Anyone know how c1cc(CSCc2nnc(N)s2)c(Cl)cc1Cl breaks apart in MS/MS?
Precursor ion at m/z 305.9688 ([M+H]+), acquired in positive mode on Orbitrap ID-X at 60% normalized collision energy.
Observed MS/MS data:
158.9763	100	C7H5Cl2+
146.9919	9	C3H5N3S2+
145.9841	2	C3H4N3S2+
122.9994	5	C7H4Cl+
115.0197	20	C3H5N3S+
114.0119	31	C3H4N3S+
104.9699	42
87.9433	16
75.0009	11
59.9900	25
58.9947	45	C2H3S+
45.9870	11	CH2S+
44.9792	4	CHS+
43.0289	20
